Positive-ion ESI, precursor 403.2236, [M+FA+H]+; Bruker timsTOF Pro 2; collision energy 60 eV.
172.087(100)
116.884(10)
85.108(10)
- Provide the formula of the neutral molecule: C21H28N2O3
- Report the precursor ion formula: C22H31N2O5+
- Functional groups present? amide, alcohol, methoxy, tertiary amine, benzene ring, piperidine
- What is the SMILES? COc1ccc(CN2CCCC(O)(CC(=O)N(C)C)C2)c2ccccc12
- Chemical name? 2-{3-hydroxy-1-[(4-methoxynaphthalen-1-yl)methyl]piperidin-3-yl}-N,N-dimethylacetamide
